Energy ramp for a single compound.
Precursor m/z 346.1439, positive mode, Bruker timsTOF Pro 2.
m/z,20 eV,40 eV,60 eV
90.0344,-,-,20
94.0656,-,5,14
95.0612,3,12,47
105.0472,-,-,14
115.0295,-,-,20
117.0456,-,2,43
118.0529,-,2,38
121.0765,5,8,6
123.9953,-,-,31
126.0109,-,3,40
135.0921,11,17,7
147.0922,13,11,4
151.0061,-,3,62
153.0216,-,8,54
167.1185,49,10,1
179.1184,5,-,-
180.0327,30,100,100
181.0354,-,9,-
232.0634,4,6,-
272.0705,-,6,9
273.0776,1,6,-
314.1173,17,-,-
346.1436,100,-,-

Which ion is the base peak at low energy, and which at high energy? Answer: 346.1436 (C17H21ClN5O+) and 180.0327 (C8H7ClN3+), respectively.
Adduct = [M+H]+
Fragments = 314.1173 C16H17ClN5+, 180.0327 C8H7ClN3+, 167.1185 C9H15N2O+, 153.0216 C7H6ClN2+, 151.0061 C7H4ClN2+, 147.0922 C9H11N2+, 135.0921 C8H11N2+, 126.0109 C6H5ClN+
Formula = C17H20ClN5O
Smiles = c1nc(N2CC(COC)C(c3cnn(C)c3)C2)c(C#N)c(C)c1Cl
